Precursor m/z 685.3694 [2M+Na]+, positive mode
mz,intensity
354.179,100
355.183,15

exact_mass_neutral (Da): 331.1896
Elemental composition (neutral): C18H25N3O3
Instrument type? Bruker timsTOF Pro 2
Collision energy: 20 eV
Collision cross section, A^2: 256.4
